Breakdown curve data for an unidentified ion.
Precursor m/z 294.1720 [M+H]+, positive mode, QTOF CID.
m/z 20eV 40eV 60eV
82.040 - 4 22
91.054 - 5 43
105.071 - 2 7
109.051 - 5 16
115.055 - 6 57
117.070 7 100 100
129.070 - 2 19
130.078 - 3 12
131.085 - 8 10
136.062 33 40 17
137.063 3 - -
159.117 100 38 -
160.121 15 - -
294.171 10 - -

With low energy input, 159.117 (C12H15+) is the prominent product ion; with high energy input, 117.070 (C9H9+) is.
1. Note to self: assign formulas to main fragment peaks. 159.117 C12H15+, 136.062 C5H6N5+, 130.078 C10H10+, 129.070 C10H9+, 117.070 C9H9+, 115.055 C9H7+, 91.054 C7H7+
2. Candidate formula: C17H19N5
3. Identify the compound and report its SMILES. c1cn2cnnc2c(NC2c3ccccc3CCC2(C)C)n1
